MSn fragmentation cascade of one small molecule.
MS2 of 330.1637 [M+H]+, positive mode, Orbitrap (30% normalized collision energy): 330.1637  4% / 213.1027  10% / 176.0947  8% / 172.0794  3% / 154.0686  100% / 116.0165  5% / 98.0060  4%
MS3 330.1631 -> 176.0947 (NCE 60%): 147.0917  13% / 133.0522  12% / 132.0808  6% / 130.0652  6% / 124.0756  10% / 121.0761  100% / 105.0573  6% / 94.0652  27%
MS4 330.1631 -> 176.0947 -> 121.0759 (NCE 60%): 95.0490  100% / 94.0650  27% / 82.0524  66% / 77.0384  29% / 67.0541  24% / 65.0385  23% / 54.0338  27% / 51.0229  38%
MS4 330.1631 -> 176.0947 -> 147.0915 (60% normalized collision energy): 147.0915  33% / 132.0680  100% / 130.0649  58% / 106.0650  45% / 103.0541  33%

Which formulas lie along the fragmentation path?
C18H24N3OS+ -(C8H12NS)-> C10H12N2O+ -(C3H3O)-> C7H9N2+
C18H24N3OS+ -(C8H12NS)-> C10H12N2O+ -(CHO)-> C9H11N2+
{"formula": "C18H23N3OS", "smiles": "c1(C(C)(C)C)nc(CNc2ccc3c(c2)CCCC(=O)N3)cs1"}
